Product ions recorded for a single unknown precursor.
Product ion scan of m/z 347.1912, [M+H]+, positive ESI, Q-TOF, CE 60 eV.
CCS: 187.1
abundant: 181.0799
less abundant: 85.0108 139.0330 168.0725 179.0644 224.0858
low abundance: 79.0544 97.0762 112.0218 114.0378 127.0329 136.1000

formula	C18H26N4OS
smiles	O=C(NCCc1csc(N2CCCC2)n1)N1CC2CC=CCC2C1
